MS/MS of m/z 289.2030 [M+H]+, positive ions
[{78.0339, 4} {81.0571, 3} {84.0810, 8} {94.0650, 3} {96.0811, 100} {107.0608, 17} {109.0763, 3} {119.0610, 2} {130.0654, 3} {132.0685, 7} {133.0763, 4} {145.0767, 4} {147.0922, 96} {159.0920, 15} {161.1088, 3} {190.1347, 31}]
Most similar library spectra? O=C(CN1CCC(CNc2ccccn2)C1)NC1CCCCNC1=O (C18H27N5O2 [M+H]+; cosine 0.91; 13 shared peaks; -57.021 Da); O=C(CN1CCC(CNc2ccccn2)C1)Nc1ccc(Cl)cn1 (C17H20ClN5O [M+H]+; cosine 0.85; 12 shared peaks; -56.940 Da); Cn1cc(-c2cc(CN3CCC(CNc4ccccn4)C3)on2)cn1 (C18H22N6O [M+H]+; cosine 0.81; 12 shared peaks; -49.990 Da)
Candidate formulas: C13H25FN4O2 (-1.5 ppm), C16H24N4O (+2.5 ppm), C15H29ClN2O (-3.9 ppm), C16H32S2 (+4.1 ppm), C11H24F4N4 (+7.0 ppm); 9 CHNOPSFCl formulas within 10 ppm
Which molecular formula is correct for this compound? C16H24N4O
Which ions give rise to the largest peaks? 190.1347 C11H16N3+, 159.0920 C10H11N2+, 147.0922 C9H11N2+, 107.0608 C6H7N2+, 96.0811 C6H10N+
Structure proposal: N(C)(C(=O)CN1CCC(CNc2ccccn2)C1)C1CC1
MS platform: Bruker timsTOF Pro 2
Energy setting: 40 eV
CCS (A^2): 167.3
